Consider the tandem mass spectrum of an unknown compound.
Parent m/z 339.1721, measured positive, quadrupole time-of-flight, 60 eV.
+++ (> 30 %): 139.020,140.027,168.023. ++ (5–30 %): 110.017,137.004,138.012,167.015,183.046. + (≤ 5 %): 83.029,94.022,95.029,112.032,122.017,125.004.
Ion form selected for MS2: [M+H]+
Chemical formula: C17H23FN2O4
Exam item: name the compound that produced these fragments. 6-(6-fluoro-2,3-dimethoxybenzoyl)-4-methyl-octahydro-2H-pyrido[4,3-b][1,4]oxazine
2D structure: COc1ccc(F)c(C(=O)N2CCC3OCCN(C)C3C2)c1OC
